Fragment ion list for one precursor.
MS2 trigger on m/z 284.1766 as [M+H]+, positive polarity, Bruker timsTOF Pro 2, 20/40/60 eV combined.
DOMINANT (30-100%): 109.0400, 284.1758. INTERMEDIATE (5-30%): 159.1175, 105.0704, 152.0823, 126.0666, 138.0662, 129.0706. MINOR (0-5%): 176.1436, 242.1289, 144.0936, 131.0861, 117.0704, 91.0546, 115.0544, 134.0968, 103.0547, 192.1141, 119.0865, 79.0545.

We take [M+H]+, so the intact neutral weighs 284.1766 - 1.0073 = 283.1693 Da.
The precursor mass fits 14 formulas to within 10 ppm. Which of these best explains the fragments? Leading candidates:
C14H22FN3O2 -1.0 ppm, 94%
C17H21N3O +3.0 ppm, 100%
C14H25N3OS -8.9 ppm, 94%
Going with C17H21N3O here - most fragments fit it, +3.0 ppm off, RDBE 9.
Which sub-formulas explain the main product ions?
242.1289 C14H16N3O+, loss of C3H6
176.1436 C12H18N+, loss of C5H4N2O
159.1175 C12H15+, loss of C5H7N3O
152.0823 C7H10N3O+, loss of C10H12
138.0662 C6H8N3O+, loss of C11H14
129.0706 C10H9+, loss of C7H13N3O
126.0666 C5H8N3O+, loss of C12H14
109.0400 C5H5N2O+, loss of C12H17N
105.0704 C8H9+, loss of C9H13N3O
Which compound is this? 3-methyl-5-[2-methyl-4-(2-methylphenyl)pyrrolidine-1-carbonyl]-1H-pyrazole, C17H21N3O, SMILES Cc1cc(C(=O)N2CC(c3ccccc3C)CC2C)[nH]n1.
